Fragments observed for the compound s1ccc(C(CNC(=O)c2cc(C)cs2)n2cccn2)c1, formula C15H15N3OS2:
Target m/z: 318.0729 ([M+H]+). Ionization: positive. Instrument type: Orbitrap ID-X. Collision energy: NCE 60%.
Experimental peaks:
44.049 / 25
97.010 / 224 "C5H5S+"
125.005 / 1000 "C6H5OS+"
168.048 / 84 "C8H10NOS+"
